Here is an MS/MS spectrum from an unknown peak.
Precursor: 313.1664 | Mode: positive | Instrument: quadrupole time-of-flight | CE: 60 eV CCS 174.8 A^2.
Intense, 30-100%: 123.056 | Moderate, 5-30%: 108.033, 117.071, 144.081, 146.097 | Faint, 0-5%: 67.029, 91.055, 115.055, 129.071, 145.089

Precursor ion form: [M+H]+. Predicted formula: C17H20N4O2. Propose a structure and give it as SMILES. CCc1cc(C(=O)N2CCC(C(N)=O)(c3ccccc3)C2)[nH]n1. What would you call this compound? 1-(3-ethyl-1H-pyrazole-5-carbonyl)-3-phenylpyrrolidine-3-carboxamide.
